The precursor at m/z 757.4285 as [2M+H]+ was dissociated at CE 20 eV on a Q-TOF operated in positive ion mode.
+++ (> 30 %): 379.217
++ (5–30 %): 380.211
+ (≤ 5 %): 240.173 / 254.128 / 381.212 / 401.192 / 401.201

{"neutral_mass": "378.2089", "formula": "C19H30N4O2S", "groups": "amide, urea, pyrrolidine, thiazole", "smiles": "N(C(=O)N1CCCC1C(=O)NC(C)c1sc(C)nc1C)C1CCCCC1"}
